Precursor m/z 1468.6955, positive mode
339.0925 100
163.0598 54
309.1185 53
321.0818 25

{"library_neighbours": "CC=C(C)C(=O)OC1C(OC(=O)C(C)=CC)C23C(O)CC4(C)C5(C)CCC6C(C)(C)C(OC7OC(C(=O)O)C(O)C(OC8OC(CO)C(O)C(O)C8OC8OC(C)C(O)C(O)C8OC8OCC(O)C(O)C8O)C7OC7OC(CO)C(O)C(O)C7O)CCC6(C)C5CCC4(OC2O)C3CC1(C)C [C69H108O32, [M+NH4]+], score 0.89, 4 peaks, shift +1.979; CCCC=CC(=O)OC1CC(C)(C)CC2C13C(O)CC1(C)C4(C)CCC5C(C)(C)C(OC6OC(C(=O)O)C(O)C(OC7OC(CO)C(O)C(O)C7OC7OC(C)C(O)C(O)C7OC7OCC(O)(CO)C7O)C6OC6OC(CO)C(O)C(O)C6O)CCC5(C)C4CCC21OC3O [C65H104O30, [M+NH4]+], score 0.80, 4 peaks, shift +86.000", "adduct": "[M+NH4]+", "formula": "C68H106O33", "fragments": "309.1185 C12H21O9+; 163.0598 C6H11O5+", "class": "Prenol lipids / Terpene glycosides", "smiles": "CC(=O)OC1CC2(C)C3(C)CCC4C(C)(C)C(OC5OC(C(=O)O)C(O)C(OC6OC(CO)C(O)C(O)C6OC6OC(C)C(O)C(O)C6OC6OCC(O)C(O)C6O)C5OC5OC(CO)C(O)C(O)C5O)CCC4(C)C3CCC23OC(O)C12C(OC(C)=O)C(OC(=O)C(C)=CC)C(C)(C)CC23", "instrument": "Orbitrap ID-X", "collision_energy": "NCE 15%"}
